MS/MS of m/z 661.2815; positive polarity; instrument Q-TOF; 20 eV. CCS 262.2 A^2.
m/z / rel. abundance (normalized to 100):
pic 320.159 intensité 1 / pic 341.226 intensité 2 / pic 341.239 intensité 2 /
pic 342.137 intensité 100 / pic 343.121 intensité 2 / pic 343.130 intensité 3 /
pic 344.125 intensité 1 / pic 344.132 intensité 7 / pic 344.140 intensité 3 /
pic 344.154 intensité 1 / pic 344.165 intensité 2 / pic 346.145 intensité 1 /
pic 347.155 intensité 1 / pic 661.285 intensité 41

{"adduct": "[2M+Na]+", "formula": "C15H21N5OS", "precursor_ion": "C30H42N10NaO2S2+"}
